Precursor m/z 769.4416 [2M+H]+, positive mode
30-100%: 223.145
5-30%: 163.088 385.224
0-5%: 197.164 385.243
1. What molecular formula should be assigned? C21H28N4O3
2. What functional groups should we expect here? amide; urea; benzene ring; piperidine
3. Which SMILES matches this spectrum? N1(C(=O)C2CCC(NC(=O)NCCc3noc4ccccc34)C2)CCCCC1
4. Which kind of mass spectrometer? Bruker timsTOF Pro 2
5. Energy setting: 40 eV
6. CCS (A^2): 282.8
